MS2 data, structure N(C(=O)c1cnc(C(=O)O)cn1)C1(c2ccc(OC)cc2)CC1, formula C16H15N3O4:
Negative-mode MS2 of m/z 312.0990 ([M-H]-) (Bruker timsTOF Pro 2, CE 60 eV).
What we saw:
high, 30-100% | 65.015; 79.030 [C4H3N2-]; 118.029
mid, 5-30% | 79.045; 90.035; 93.035 [C6H5O-]; 117.035 [C8H5O-]; 122.035 [C5H4N3O-]; 130.042 [C7H4N3-]; 142.032 [C9H4NO-]; 145.039; 158.059; 174.057 [C10H8NO2-]; 185.048; 197.073
Collision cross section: 188.8
